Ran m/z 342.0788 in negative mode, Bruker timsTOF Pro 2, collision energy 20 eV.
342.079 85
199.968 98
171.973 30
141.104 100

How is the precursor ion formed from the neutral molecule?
[M-H]-
Molecular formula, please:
C15H19Cl2N3O2
Major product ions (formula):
199.968 C8H4Cl2NO-, 171.973 C7H4Cl2N-, 141.104 C7H13N2O-
Which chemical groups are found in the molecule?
lactam, urea, benzene ring, piperazine, aryl chloride
Proposed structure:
Clc1ccc(CNC(=O)N2CCN(C(C)C)C(=O)C2)cc1Cl
